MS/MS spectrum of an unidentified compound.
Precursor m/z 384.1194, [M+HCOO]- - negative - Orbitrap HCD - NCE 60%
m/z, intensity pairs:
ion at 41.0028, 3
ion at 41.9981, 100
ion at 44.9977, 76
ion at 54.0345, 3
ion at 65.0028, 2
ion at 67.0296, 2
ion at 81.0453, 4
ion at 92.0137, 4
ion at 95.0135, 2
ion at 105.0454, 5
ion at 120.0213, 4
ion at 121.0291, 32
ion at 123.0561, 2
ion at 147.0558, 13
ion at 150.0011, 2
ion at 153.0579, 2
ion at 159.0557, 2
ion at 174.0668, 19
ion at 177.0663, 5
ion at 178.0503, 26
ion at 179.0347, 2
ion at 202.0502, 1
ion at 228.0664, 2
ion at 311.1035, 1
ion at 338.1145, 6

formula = C18H17N3O4
smiles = O=C(NCc1ccc(-c2ccnn2C)o1)c1ccc(C(=O)OC)cc1
